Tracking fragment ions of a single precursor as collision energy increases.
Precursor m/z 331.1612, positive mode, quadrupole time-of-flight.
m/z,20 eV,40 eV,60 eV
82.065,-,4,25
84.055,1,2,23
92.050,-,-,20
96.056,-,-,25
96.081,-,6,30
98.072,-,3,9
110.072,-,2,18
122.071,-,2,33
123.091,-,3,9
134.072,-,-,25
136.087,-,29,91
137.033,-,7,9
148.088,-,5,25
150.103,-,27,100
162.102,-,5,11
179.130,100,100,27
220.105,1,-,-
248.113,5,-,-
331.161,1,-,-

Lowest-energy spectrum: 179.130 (C9H15N4+) on top. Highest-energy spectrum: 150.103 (C8H12N3+) on top.
{"adduct": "[M+H]+", "formula": "C12H17F3N8", "smiles": "Cc1nc(C2CCCCN2Cc2nnnn2CC(F)(F)F)n[nH]1", "name": "2-(5-methyl-1H-1,2,4-triazol-3-yl)-1-{[1-(2,2,2-trifluoroethyl)-1H-1,2,3,4-tetrazol-5-yl]methyl}piperidine"}
